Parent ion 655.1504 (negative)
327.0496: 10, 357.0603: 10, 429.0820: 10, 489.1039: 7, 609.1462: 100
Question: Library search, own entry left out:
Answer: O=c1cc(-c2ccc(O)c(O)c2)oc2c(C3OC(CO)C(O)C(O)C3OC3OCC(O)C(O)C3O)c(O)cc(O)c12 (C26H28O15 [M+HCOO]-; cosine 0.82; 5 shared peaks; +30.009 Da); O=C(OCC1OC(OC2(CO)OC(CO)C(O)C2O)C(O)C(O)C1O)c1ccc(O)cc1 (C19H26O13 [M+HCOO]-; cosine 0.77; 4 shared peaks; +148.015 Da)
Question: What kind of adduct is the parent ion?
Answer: [M+HCOO]-
Question: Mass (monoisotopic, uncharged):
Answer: 610.1534
Question: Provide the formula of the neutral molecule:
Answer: C27H30O16
Question: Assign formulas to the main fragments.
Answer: 609.1462 C27H29O16-; 489.1039 C23H21O12-; 429.0820 C21H17O10-; 357.0603 C18H13O8-; 327.0496 C17H11O7-
Question: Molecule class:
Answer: Phenylpropanoids and polyketides > Flavonoids
Question: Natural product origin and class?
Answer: Shikimates and Phenylpropanoids; Flavonoids
Question: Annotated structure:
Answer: O=c1cc(-c2ccc(O)c(O)c2)oc2c(C3OC(CO)C(O)C(O)C3OC3OC(CO)C(O)C(O)C3O)c(O)cc(O)c12
Question: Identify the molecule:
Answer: 2''-O-beta-L-galactopyranosylorientin
Question: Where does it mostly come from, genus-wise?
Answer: Trollius
Question: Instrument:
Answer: Orbitrap ID-X
Question: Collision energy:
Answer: 20% (normalized)
